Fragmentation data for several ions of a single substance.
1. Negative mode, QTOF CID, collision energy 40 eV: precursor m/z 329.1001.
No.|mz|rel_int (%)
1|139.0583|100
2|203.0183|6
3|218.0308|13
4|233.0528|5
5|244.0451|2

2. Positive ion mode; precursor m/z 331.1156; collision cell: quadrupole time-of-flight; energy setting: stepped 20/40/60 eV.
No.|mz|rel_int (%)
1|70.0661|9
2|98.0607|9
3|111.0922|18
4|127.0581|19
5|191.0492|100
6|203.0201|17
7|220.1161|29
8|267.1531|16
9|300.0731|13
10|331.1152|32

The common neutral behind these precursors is 330.1074 from 329.1001 as [M-H]-; 330.1083 from 331.1156 as [M+H]+.
Determine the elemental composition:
C14H22N2O3S2
Major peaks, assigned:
from the [M+H]+ precursor, 300.0731 C13H18NO3S2+, 203.0201 C8H11O2S2+, 127.0581 C7H11S+, 111.0922 C6H11N2+, 70.0661 C4H8N+
Annotated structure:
C1(C(=O)NC)CCN(S(=O)(=O)c2ccc(C(C)(C)C)s2)C1
